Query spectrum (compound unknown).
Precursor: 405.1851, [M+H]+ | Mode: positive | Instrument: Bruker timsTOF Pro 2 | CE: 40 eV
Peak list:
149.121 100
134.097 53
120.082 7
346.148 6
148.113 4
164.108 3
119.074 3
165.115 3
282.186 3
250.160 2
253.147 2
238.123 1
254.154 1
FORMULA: C21H28N2O4S
SMILES: CCc1cccc(CC)c1NS(=O)(=O)c1cc(CCNC(C)=O)ccc1OC
NAME: N-(2-{3-[(2,6-diethylphenyl)sulfamoyl]-4-methoxyphenyl}ethyl)acetamide
